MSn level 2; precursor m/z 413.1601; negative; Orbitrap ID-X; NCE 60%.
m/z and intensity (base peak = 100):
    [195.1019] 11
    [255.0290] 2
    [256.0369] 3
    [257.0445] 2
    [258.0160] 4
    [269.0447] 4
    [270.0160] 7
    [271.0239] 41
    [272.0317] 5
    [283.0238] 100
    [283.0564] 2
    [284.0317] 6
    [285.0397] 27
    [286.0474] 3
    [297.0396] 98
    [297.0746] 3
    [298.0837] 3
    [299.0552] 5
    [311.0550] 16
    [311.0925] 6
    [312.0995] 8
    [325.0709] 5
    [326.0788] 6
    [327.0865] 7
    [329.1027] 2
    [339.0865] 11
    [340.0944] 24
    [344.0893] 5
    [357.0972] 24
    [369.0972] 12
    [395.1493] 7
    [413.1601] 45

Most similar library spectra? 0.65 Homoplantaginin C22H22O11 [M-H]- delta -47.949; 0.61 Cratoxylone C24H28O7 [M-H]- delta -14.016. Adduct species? [M-H]-. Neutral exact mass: 414.1679. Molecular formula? C23H26O7. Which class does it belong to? Organoheterocyclic compounds / Benzopyrans. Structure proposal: CC(C)=CCc1c(O)cc2oc3cc(O)c(O)c(CCC(C)(C)O)c3c(=O)c2c1O. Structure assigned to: Garcinone C. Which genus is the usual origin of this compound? Garcinia.
